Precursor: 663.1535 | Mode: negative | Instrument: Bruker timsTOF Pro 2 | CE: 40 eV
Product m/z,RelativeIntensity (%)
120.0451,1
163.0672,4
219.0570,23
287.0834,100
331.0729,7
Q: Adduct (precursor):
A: [2M-H]-
Q: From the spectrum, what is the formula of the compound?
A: C16H13FN2O5
Q: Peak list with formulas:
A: 287.0834 C15H12FN2O3-; 219.0570 C11H8FN2O2-; 163.0672 C9H8FN2-
Q: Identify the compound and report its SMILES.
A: O=C(O)c1ccc(C(=O)NC2CCN(c3ccccc3F)C2=O)o1
